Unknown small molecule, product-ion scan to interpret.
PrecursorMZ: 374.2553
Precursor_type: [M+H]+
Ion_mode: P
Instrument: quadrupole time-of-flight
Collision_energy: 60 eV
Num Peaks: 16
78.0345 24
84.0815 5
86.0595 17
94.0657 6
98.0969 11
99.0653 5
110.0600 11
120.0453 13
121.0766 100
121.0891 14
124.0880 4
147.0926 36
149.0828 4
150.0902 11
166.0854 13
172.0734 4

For [M+H]+ the neutral molecule weighs 374.2553 - 1.0073 = 373.2480.
10 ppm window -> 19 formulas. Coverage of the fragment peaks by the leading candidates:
C20H31N5O2 +0.7 ppm, 97%
C17H32FN5O3 -2.4 ppm, 79%
C15H32ClN9 +3.0 ppm, 83%
C18H30F3N5 +7.2 ppm, 92%
C15H29F2N9 -9.0 ppm, 92%
Anyone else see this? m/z 120.0453 fits C7H6NO+ from C20H31N5O2 but nothing from C18H30F3N5.
The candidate C20H31N5O2 wins on explained fragment intensity; error +0.7 ppm, RDBE 8.
Product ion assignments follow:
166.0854 C9H12NO2+, loss of C11H20N4
147.0926 C9H11N2+, loss of C11H21N3O2
121.0891 C8H11N+, loss of C12H21N4O2
121.0766 C7H9N2+, loss of C13H23N3O2
120.0453 C7H6NO+, loss of C13H26N4O
86.0595 C4H8NO+, loss of C16H24N4O
78.0345 C5H4N+, loss of C15H28N4O2
Q: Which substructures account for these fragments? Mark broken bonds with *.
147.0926 *CCN(CC*)c1ccccn1
86.0595 *C1CNCCO1
78.0345 *c1ccccn1
The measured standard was 2-(3-{[4-(pyridin-2-yl)piperazin-1-yl]methyl}piperidine-1-carbonyl)morpholine (C20H31N5O2), SMILES O=C(C1CNCCO1)N1CCCC(CN2CCN(c3ccccn3)CC2)C1.
